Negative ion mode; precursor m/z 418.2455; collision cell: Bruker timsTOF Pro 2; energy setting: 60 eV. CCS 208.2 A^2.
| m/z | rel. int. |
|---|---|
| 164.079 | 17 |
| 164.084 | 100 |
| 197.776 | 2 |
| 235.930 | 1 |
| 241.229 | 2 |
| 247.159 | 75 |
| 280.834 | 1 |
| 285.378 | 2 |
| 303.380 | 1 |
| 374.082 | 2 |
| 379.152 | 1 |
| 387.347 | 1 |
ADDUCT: [M+HCOO]-
NEUTRAL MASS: 373.2478
FORMULA: C20H31N5O2
PRECURSOR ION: C21H32N5O4-
FRAGMENTS: 247.159 C13H19N4O-, 164.084 C8H10N3O-
SMILES: N(C(=O)NC1CCCCC1)C1CCN(C(=O)C2CCc3cn[nH]c3C2)CC1
